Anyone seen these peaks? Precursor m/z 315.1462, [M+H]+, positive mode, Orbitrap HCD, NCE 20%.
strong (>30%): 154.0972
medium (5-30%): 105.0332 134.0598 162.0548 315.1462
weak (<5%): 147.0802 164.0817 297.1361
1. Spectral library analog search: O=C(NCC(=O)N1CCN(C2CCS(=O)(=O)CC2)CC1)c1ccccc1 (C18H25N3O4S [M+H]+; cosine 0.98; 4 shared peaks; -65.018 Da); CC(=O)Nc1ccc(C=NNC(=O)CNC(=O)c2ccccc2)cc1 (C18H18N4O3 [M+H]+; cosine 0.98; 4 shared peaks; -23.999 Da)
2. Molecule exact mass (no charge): 314.1379
3. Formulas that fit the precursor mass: C10H24Cl2N6O (+0.2 ppm), C9H18N10OS (+1.1 ppm), C15H23ClN2O3 (-2.5 ppm), C15H26Cl2F2 (+3.1 ppm), C16H18N4O3 (+3.3 ppm); 19 CHNOPSFCl formulas within 5 ppm
4. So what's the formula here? C16H18N4O3
5. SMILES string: O=C(CNC(=O)c1ccccc1)Nc1cnn(C2CCOC2)c1
